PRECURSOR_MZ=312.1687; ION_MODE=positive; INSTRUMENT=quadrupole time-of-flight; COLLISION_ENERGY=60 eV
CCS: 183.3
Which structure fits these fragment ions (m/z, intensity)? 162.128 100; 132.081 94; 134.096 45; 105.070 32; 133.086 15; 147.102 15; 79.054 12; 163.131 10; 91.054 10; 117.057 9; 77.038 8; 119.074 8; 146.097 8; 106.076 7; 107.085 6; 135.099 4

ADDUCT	[M+Na]+
FORMULA	C16H23N3O2
GROUPS	amide, imide, aniline nitrogen, urea, benzene ring
SMILES	C=CCNC(=O)NC(=O)CN(CC)c1cc(C)ccc1C
